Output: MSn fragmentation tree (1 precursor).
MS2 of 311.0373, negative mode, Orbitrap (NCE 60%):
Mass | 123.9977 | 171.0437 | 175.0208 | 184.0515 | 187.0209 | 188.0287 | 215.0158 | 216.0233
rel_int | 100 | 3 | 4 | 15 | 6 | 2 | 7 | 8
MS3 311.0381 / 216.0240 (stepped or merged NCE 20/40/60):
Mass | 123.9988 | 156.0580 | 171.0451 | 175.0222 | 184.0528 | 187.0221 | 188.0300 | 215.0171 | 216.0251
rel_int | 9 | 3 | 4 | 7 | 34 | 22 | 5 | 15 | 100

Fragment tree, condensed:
C17H11O4S-, minus C5H3O2 gives C12H8O2S-
Adduct: [M-H]-
Formula: C17H12O4S
Smiles: O=C(Oc1ccc(Sc2ccc(O)cc2)cc1)c1ccco1
